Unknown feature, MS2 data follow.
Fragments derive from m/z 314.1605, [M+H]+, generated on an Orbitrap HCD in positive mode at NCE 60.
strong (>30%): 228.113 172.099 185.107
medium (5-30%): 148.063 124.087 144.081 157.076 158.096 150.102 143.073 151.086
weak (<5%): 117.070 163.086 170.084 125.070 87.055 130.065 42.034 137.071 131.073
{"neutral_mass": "313.1539", "precursor_ion": "C16H20N5O2+", "fragments": "228.113 C13H14N3O+, 185.107 C12H13N2+, 172.099 C11H12N2+", "formula": "C16H19N5O2", "rdbe": "10", "groups": "imide, urea, benzene ring, pyrazole", "smiles": "Cn1nccc1-c1ccc(CCNC(=O)N2CCNC2=O)cc1"}
